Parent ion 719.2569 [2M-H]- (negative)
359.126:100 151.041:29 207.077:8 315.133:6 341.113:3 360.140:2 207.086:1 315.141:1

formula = C18H20N2O6
fragments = 359.126 C18H19N2O6-, 341.113 C18H17N2O5-, 315.133 C17H19N2O4-, 207.077 C10H11N2O3-, 151.041 C8H7O3-
smiles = COc1cc(NC(=O)C2CC=CCC2C(=O)O)ccc1N1CCOC1=O
instrument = Bruker timsTOF Pro 2
collision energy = 40 eV
ccs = 257.7
